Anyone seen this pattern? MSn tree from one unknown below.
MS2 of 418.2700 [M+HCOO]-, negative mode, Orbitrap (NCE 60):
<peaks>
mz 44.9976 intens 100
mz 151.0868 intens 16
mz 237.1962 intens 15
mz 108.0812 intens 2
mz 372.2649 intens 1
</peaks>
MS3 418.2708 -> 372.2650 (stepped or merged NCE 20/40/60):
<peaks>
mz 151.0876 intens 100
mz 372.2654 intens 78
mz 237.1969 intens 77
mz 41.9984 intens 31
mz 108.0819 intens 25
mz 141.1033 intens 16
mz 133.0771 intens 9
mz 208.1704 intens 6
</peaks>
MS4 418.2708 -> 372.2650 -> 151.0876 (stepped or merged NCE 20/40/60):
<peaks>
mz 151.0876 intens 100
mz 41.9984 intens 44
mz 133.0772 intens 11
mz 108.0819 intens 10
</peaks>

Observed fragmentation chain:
C23H36N3O4- -(CH2O2)-> C22H34N3O2- -(C14H23NO)-> C8H11N2O-
1. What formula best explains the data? C22H35N3O2
2. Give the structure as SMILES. Cc1[nH]c(C(=O)N2CCC(CC(=O)NC3CCCCCC3)CC2)c(C)c1C
